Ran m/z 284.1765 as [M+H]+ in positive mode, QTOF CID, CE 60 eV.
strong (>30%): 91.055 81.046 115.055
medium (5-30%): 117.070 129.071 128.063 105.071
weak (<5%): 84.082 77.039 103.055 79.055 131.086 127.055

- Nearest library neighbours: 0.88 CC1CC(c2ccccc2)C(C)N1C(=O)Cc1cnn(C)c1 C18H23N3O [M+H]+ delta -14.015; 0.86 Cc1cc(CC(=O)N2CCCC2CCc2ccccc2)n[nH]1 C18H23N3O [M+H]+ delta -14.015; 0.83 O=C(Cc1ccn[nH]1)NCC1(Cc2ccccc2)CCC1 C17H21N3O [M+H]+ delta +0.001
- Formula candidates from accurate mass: C17H21N3O (+2.7 ppm), C7H22FN9S (-3.8 ppm), C12H27FNO3P (-7.2 ppm); 14 CHNOPSFCl formulas within 10 ppm
- What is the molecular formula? C17H21N3O
- Resolved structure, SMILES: O=C(Cn1cccn1)N1CCCC1CCc1ccccc1
